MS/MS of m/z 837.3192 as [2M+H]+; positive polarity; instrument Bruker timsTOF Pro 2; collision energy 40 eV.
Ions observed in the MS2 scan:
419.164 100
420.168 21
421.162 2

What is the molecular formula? C21H26N2O5S. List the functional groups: alcohol; tertiary amine; sulfonamide; benzene ring; pyrrolidine. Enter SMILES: O=S(=O)(NCc1ccc(CN2CCC(O)C2)cc1)c1cccc2c1OCCCO2.
